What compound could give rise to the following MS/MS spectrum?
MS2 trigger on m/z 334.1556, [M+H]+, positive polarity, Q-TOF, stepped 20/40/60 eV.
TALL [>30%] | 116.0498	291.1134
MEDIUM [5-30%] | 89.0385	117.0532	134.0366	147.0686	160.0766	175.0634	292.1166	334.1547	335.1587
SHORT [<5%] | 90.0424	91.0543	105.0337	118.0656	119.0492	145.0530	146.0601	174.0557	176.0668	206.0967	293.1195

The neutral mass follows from [M+H]+ as 334.1556 - 1.0073 = 333.1483 Da.
10 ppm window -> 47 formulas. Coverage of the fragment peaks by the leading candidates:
C11H21FN7O2P +1.5 ppm, 89%
C17H20FN3O3 -1.6 ppm, 89%
C20H19N3O2 +1.8 ppm, 89%
C10H17F2N9O2 +3.0 ppm, 88%
Result: C20H19N3O2 (+1.8 ppm, RDBE 13). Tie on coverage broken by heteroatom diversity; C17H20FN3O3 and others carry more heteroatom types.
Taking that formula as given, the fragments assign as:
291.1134 C18H15N2O2+, loss of C2H5N
175.0634 C10H9NO2+, loss of C10H11N2
160.0766 C10H10NO+, loss of C10H10N2O
116.0498 C8H6N+, loss of C12H14N2O2
89.0385 C7H5+, loss of C13H15N3O2
Substructures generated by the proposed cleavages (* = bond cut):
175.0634 *C(=O)C1CN(*)C(=O)c2ccccc21
160.0766 *C1CN(C)C(=O)c2ccccc21
116.0498 *Cc1cccc(C#N)c1
89.0385 *Cc1cccc(*)c1
With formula C20H19N3O2, the structure that explains the spectrum is CN1CC(C(=O)N(C)Cc2cccc(C#N)c2)c2ccccc2C1=O.
Exact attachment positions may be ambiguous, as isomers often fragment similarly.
